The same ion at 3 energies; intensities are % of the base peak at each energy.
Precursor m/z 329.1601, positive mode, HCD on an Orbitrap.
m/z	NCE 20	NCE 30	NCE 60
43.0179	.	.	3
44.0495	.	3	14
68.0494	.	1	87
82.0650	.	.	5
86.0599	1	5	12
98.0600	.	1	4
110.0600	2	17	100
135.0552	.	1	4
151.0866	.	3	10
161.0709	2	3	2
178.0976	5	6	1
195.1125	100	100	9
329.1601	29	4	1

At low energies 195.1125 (C10H15N2O2+) dominates the spectrum; 110.0600 (C6H8NO+) does so at high energies.
- Which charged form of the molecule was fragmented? [M+H]+
- Which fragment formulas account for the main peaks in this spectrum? 195.1125 C10H15N2O2+, 110.0600 C6H8NO+, 86.0599 C4H8NO+, 68.0494 C4H6N+, 44.0495 C2H6N+
- Determine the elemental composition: C17H20N4O3
- Which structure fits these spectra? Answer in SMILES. Cc1noc(C)c1CCC(=O)NCCn1cc(-c2ccco2)cn1
